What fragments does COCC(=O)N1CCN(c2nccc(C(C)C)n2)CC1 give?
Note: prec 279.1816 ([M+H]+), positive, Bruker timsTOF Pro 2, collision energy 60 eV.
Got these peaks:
121.0675, 51
134.0722, 39
146.0722, 69
148.0880, 100
149.0950, 65
160.0868, 28
164.1194, 33
174.1035, 82
Collision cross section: 164.7
